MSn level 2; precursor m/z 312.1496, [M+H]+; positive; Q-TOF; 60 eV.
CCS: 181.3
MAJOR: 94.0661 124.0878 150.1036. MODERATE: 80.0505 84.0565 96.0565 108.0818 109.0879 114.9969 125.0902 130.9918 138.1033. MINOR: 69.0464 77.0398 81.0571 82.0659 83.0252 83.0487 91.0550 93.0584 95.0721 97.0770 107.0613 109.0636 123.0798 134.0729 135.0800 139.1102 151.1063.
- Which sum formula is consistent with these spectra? C13H21N5O2S
- SMILES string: CC(C)n1cc(S(=O)(=O)Nc2cc(C(C)(C)C)n[nH]2)cn1
